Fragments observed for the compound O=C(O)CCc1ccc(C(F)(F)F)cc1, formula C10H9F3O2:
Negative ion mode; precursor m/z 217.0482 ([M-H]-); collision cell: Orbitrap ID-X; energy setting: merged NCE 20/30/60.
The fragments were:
113.0394:4 117.0344:3 133.0455:3 134.0355:3 145.0266:100 153.0518:36 171.0423:2 173.0580:82 189.0164:5 217.0479:98
